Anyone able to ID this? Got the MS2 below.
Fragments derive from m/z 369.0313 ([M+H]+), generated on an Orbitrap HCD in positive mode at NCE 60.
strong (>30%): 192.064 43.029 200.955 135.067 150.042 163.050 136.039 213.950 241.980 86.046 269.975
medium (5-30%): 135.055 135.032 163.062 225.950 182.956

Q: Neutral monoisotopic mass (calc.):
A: 368.0233
Q: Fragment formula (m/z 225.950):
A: C8H5BrNO2+
Q: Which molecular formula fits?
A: C12H13BrN6O3
Q: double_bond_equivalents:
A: 9
Q: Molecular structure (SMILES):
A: CCOc1cc(C=Nn2nnnc2N)c(Br)cc1OC(C)=O
Q: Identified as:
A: 4-{[(5-amino-1H-tetraazol-1-yl)imino]methyl}-5-bromo-2-ethoxyphenyl acetate
